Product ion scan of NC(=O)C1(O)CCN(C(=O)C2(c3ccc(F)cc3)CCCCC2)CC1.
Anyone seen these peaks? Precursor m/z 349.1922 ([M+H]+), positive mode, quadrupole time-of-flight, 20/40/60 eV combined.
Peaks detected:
109.0452 100; 177.1081 55; 145.0977 17; 349.1931 8; 100.0760 4; 135.0608 4; 83.0293 3; 98.0607 2
CCS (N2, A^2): 177.2
